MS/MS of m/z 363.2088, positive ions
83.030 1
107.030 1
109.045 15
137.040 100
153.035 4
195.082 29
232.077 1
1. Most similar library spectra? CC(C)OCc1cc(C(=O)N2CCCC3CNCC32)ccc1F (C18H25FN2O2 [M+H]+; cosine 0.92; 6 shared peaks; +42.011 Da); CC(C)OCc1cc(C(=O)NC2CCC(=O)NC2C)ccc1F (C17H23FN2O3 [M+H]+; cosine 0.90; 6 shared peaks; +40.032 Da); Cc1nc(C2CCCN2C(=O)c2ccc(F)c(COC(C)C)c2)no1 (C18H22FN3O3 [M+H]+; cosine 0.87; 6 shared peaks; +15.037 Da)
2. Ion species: [M+H]+
3. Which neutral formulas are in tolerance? C18H32FO4P (-1.9 ppm), C11H29F2N6O3P (+2.3 ppm), C20H27FN2O3 (+2.6 ppm), C20H30ClF3 (+7.5 ppm); 41 CHNOPSFCl formulas within 10 ppm
4. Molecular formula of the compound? C20H27FN2O3
5. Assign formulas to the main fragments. 195.082 C11H12FO2+; 153.035 C8H6FO2+; 137.040 C8H6FO+; 109.045 C7H6F+
6. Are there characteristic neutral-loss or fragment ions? 109.045 = fluorobenzyl
7. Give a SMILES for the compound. CC(C)OCc1cc(C(=O)N2CCC(C(=O)N3CCCC3)C2)ccc1F
8. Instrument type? Bruker timsTOF Pro 2
9. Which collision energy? 40 eV
10. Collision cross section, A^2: 193.0
